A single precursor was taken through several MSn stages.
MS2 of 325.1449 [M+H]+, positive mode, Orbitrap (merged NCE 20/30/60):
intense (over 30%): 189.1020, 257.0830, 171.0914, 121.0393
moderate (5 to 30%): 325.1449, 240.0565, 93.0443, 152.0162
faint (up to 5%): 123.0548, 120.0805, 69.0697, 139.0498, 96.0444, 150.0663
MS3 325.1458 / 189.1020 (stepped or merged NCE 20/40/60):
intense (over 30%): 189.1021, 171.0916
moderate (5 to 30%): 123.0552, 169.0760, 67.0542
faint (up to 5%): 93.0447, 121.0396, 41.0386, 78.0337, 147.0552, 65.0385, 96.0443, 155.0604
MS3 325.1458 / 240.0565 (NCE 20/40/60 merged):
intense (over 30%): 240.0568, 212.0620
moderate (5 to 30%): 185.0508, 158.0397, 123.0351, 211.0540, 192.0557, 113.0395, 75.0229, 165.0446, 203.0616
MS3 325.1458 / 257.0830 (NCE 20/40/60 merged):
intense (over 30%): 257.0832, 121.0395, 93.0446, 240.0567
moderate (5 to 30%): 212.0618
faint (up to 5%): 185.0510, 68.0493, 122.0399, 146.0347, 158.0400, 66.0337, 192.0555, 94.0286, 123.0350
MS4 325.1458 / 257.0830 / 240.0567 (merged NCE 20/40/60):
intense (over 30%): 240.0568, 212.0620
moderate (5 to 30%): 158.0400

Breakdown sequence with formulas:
C18H18FN4O+, minus C5H11N gives C13H7FN3O+
C18H18FN4O+, minus C5H8 gives C13H10FN4O+, minus H3N gives C13H7FN3O+
{"formula": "C18H17FN4O", "smiles": "Fc1cccc(-c2noc(-c3cccnc3NC3CCCC3)n2)c1", "name": "N-cyclopentyl-3-[3-(3-fluorophenyl)-1,2,4-oxadiazol-5-yl]pyridin-2-amine"}
